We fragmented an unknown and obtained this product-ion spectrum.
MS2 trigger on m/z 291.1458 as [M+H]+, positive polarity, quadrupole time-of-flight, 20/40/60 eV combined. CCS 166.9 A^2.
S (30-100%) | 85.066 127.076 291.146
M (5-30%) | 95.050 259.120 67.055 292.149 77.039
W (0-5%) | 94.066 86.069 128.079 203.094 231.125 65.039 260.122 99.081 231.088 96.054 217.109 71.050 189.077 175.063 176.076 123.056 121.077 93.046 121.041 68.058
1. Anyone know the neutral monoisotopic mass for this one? 290.1379
2. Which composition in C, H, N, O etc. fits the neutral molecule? C14H18N4O3
3. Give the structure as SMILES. CCOc1cnc(-c2noc(C3(CCOC)CC3)n2)cn1
